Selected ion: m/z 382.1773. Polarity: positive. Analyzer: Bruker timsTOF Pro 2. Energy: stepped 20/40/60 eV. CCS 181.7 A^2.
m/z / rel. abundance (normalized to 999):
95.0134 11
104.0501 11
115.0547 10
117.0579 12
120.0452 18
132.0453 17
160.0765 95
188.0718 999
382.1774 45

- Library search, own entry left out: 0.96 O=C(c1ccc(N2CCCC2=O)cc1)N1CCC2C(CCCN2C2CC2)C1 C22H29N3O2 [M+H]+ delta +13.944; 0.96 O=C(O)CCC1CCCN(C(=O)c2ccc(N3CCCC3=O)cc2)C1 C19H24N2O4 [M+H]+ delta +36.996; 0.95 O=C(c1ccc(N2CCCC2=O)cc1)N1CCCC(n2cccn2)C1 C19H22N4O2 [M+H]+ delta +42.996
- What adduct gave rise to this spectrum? [M+H]+
- Molecular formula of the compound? C21H23N3O4
- Parent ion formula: C21H24N3O4+
- Which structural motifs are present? amide, lactam, benzene ring, piperidine, furan
- Output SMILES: O=C(NC1CCN(C(=O)c2ccco2)CC1)c1ccc(N2CCCC2=O)cc1
